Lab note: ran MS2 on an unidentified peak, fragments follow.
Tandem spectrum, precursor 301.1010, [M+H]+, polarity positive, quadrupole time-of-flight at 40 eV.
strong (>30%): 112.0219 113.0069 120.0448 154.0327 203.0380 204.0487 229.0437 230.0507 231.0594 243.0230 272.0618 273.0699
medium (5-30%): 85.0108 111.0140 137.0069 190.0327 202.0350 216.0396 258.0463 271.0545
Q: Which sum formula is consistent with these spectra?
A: C16H16N2O2S
Q: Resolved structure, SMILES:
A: c1ccc(-c2nc(-c3c(C)noc3C)cs2)c(OCC)c1
Q: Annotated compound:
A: 4-[2-(2-ethoxyphenyl)-1,3-thiazol-4-yl]-3,5-dimethyl-1,2-oxazole
